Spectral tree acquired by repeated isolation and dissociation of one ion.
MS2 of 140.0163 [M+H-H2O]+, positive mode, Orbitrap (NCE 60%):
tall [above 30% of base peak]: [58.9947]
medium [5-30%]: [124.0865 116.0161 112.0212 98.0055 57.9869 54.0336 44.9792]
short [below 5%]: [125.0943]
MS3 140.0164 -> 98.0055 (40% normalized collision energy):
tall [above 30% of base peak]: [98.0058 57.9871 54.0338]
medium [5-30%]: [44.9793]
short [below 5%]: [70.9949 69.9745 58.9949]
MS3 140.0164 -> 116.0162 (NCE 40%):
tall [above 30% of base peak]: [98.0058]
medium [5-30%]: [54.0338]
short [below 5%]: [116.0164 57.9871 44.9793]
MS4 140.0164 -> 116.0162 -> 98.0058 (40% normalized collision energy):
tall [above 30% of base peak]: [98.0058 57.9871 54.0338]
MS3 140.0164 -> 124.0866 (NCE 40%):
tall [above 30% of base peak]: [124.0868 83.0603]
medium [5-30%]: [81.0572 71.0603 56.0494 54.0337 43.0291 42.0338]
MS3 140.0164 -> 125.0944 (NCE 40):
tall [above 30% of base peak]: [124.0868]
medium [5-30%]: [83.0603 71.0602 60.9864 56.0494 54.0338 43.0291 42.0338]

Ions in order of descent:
C6H6NOS+ -(C2H2O)-> C4H4NS+
C6H6NOS+ -(C2)-> C4H6NOS+ -(H2O)-> C4H4NS+
Chemical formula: C6H7NO2S
Give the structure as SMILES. O=C(O)CCc1nccs1
Compound: 3-(2-Thiazolyl)propionic acid
